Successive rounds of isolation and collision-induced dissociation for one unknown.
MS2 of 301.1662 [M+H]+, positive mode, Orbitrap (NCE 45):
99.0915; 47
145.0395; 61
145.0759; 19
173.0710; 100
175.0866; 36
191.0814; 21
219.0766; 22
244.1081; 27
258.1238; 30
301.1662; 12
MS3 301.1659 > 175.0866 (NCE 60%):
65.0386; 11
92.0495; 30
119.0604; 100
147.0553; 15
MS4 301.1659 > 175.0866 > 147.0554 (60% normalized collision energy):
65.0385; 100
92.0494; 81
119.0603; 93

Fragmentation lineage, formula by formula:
C16H21N4O2+ -(C6H10N2O)-> C10H11N2O+ -(C2H4)-> C8H7N2O+
- Which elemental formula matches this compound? C16H20N4O2
- Assigned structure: O=C(c1nc2ccccc2n(CC)c1=O)N1CCN(C)CC1
- State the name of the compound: 1-ETHYL-3-(4-METHYLPIPERAZINE-1-CARBONYL)-1,2-DIHYDROQUINOXALIN-2-ONE
